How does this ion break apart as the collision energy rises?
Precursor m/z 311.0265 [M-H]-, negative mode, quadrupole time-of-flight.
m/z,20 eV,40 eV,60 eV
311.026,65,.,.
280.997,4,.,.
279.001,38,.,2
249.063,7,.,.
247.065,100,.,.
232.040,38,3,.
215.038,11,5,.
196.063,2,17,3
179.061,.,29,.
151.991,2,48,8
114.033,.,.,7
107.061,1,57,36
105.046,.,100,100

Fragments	279.001 C12H8ClN2O2S-, 107.061 C6H7N2-, 105.046 C6H5N2-
Formula	C13H13ClN2O3S
Smiles	COc1ccc(Cl)cc1S(=O)(=O)Nc1cc(C)ccn1
